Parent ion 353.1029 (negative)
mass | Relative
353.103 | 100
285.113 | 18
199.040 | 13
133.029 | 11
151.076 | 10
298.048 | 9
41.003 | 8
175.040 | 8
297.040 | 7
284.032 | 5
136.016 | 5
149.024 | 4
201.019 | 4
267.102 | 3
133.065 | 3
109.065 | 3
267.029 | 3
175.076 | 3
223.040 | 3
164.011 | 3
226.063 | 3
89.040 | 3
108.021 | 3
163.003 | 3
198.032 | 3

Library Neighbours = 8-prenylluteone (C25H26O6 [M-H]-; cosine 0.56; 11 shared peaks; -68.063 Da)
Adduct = [M-H]-
Candidate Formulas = C20H18O6 (-0.5 ppm), C10H22ClF3N4O2S (-0.7 ppm), C14H19FN6S2 (+1.4 ppm), C14H24Cl2N2O4 (-3.2 ppm); 50 CHNOPSFCl formulas within 5 ppm
Formula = C20H18O6
Fragments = 298.048 C16H10O6-; 297.040 C16H9O6-; 199.040 C12H7O3-; 175.040 C10H7O3-; 133.029 C8H5O2-
Class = Phenylpropanoids and polyketides > Isoflavonoids
Np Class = Shikimates and Phenylpropanoids > Isoflavonoids
Smiles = CC(C)=CCc1c(O)cc(O)c2c(=O)c(-c3ccc(O)cc3O)coc12
Name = 2,3-Dehydrokievitone
Reported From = Phaseolus vulgaris, Lupinus luteus, among others
Instrument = Orbitrap ID-X, MSn scans merged into one pseudo-MS2
Collision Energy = merged NCE 20/40/45/60
